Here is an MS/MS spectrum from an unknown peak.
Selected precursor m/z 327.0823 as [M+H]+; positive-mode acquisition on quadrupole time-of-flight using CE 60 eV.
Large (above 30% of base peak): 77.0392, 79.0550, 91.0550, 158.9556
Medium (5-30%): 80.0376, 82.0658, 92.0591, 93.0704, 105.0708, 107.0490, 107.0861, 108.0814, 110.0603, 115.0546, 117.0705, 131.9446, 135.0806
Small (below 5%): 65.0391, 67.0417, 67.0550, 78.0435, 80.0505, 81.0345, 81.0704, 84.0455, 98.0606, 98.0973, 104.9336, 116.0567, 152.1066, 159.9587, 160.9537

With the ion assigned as [M+H]+, the free molecule has mass 327.0823 - 1.0073 = 326.0750.
Elemental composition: C13H19BrN4O, +2.5 ppm, RDBE 6.
Given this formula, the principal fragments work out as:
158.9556 C4H4BrN2+, loss of C9H16N2O
115.0546 C9H7+, loss of C4H13BrN4O
93.0704 C7H9+, loss of C6H11BrN4O
91.0550 C7H7+, loss of C6H13BrN4O
82.0658 C5H8N+, loss of C8H12BrN3O
79.0550 C6H7+, loss of C7H13BrN4O
77.0392 C6H5+, loss of C7H15BrN4O
Conclusion: 6-amino-N-[(4-bromo-1H-pyrazol-5-yl)methyl]spiro[2.5]octane-1-carboxamide, C13H19BrN4O, C1CC2(CCC1N)CC2C(=O)NCc1[nH]ncc1Br.
